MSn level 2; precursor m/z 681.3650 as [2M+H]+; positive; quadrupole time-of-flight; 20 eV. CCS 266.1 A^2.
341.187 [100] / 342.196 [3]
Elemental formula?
C20H24N2O3
Label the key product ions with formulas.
341.187 C20H25N2O3+
